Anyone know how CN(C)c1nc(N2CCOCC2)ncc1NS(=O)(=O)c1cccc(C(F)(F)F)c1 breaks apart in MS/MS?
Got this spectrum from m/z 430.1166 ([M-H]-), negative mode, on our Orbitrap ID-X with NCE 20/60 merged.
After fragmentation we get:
S [30-100%]	145.026; 208.988; 430.117
M [5-30%]	153.077; 161.021; 297.096
W [0-5%]	63.962; 179.093; 189.016
